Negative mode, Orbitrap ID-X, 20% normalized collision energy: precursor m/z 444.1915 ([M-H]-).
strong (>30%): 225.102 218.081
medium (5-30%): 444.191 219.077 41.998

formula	C26H27N3O4
fragments	225.102 C14H13N2O-; 219.077 C11H11N2O3-; 218.081 C12H12NO3-; 41.998 CNO-
smiles	c1c(N2CC(NC(=O)NC(c3ccccc3)c3ccccc3)CC2=O)ccc(OC)c1OC
